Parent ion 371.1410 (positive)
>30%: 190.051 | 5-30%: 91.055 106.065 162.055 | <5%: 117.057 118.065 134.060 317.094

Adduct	[M+H]+
Neutral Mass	370.1329
Formula	C20H19FN2O4
Precursor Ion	C20H20FN2O4+
Smiles	O=C(Nc1cc(F)ccc1OCC1CC1)c1cccc(N2CCOC2=O)c1
Instrument	Bruker timsTOF Pro 2
Collision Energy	20/40/60 eV combined
Ccs	187.9
